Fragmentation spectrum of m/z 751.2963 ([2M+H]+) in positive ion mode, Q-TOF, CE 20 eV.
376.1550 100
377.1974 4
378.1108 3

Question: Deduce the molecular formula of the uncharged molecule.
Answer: C18H22ClN5O2
Question: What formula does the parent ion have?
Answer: C36H45Cl2N10O4+
Question: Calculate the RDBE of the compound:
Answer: 10
